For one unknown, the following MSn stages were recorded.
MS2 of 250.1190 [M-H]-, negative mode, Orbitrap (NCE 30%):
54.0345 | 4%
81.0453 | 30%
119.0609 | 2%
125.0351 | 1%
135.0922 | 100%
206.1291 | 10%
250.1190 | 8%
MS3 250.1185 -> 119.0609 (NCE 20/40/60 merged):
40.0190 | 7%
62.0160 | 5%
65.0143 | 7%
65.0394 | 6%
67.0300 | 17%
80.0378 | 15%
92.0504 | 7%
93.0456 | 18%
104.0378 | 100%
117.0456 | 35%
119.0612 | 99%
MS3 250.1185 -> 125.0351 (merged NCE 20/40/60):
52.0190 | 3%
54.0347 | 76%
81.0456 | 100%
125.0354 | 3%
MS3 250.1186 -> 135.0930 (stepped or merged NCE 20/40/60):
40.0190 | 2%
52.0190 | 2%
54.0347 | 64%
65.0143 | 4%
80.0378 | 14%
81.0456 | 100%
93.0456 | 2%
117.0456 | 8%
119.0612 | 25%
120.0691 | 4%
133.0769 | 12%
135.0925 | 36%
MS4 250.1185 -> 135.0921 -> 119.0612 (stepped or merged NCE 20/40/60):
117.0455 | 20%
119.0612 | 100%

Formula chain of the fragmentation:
C12H16N3O3- -(C5H9NO3)-> C7H7N2-
C12H16N3O3- -(C4H5NO3)-> C8H11N2- -(CH4)-> C7H7N2-
Identify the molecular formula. C12H17N3O3. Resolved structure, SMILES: CCN1C(=O)CCC(C(=O)O)C1c1ccnn1C.
